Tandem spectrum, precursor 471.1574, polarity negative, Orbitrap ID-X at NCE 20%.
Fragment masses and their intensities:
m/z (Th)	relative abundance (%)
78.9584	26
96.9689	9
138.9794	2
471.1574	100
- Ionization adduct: [M-H]-
- Exact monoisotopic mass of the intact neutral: 472.1662
- Possible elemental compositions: C20H24N8O4S (+1.2 ppm), C19H28F4N2O5S (-1.8 ppm), C19H34ClFN2O4S2 (+3.0 ppm), C22H30FO8P (-3.3 ppm); 160 CHNOPSFCl formulas within 5 ppm
- What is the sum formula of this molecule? C22H30FO8P
- Any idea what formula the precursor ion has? C22H29FO8P-
- Major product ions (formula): 96.9689 H2O4P-, 78.9584 O3P-
- What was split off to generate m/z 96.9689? C22H27FO4
- Substructures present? ketone, alcohol, phosphate, steroid-type tetracycle
- SMILES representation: CC1CC2C3CCC4=CC(=O)C=CC4(C)C3(F)C(O)CC2(C)C1(O)C(=O)COP(=O)(O)O
